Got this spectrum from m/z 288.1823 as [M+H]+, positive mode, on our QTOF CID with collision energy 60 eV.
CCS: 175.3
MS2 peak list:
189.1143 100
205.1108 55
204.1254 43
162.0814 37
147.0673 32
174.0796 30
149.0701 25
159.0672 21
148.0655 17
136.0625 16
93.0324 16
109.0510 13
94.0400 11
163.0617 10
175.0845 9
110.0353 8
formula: C15H21N5O
smiles: CC(C)Cc1nc(-c2cnc(C3CCCC3)nc2N)no1
